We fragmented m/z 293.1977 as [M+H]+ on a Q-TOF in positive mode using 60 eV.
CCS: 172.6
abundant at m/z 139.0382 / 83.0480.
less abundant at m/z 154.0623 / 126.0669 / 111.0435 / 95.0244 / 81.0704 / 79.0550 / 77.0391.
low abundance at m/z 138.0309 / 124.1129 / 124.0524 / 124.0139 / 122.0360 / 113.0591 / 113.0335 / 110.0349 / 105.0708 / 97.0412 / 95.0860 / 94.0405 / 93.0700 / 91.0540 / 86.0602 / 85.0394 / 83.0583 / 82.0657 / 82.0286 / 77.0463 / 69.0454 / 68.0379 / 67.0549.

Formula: C15H24N4O2
Smiles: COc1nn(C)cc1NC(=O)N1CC2(CCC2)C1C(C)C
